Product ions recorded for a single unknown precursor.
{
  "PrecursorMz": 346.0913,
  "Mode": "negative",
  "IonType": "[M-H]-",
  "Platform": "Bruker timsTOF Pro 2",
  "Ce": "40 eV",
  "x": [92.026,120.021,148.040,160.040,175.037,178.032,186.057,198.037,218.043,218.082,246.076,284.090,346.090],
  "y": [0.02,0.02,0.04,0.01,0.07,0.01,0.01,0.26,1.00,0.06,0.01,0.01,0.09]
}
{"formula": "C15H16F3NO5", "smiles": "O=C(c1ccc(OCC(F)(F)F)cc1)N1CCC(O)(C(=O)O)CC1"}
